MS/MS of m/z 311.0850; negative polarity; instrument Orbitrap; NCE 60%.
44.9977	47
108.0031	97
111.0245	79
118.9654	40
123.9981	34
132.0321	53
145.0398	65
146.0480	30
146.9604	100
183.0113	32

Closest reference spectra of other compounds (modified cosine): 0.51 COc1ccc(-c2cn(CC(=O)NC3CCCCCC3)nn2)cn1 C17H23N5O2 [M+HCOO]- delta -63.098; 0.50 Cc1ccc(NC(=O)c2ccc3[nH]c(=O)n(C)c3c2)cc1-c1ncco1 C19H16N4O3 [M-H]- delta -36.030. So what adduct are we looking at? [M-H]-. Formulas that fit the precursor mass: C12H17ClN6S (-0.4 ppm), C17H16N2O2S (-3.1 ppm), C10H21N2O5PS (+4.5 ppm); 31 CHNOPSFCl formulas within 5 ppm. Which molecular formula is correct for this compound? C17H16N2O2S. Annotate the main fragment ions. 145.0398 C8H5N2O-; 132.0321 C7H4N2O-; 108.0031 C6H4S-. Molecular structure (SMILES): CCSc1ccc(C(=O)N2CC(=O)Nc3ccccc32)cc1.
